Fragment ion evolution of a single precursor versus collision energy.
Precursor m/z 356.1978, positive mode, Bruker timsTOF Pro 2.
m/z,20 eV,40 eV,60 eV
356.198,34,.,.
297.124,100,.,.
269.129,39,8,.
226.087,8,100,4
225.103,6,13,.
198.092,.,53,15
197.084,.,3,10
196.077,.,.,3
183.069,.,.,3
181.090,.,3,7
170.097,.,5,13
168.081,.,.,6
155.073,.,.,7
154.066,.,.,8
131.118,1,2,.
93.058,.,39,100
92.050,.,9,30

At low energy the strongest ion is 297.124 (C17H17N2O3+), but at high energy 93.058 (C6H7N+) outgrows it.
Adduct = [M+H]+
Fragments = 297.124 C17H17N2O3+, 269.129 C16H17N2O2+, 226.087 C14H12NO2+, 225.103 C14H13N2O+, 198.092 C13H12NO+, 197.084 C13H11NO+, 170.097 C12H12N+, 93.058 C6H7N+
Formula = C20H25N3O3
Smiles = CCN(C)C(=O)C(C)NC(=O)Cc1cccc(OCc2cccnc2)c1
